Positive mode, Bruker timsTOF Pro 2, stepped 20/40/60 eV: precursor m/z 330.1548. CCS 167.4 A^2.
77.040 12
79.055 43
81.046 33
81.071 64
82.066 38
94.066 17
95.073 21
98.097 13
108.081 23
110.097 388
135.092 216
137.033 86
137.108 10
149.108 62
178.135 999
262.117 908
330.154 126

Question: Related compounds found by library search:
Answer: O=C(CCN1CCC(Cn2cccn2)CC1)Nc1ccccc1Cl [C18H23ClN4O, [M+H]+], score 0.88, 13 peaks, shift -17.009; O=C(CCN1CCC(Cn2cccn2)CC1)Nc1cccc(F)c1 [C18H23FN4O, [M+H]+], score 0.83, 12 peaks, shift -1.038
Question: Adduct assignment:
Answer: [M+H]+
Question: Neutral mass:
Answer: 329.1463
Question: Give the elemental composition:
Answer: C14H18F3N5O
Question: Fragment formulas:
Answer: 262.117 C11H15F3N3O+; 137.033 C4H4F3N2+; 110.097 C7H12N+; 82.066 C5H8N+; 81.071 C6H9+
Question: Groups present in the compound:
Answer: tertiary amine, piperidine, pyrazole, trifluoromethyl
Question: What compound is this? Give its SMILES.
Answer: FC(F)(F)Cc1noc(CN2CCC(Cn3cccn3)CC2)n1
Question: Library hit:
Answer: 4-[(1H-pyrazol-1-yl)methyl]-1-{[3-(2,2,2-trifluoroethyl)-1,2,4-oxadiazol-5-yl]methyl}piperidine
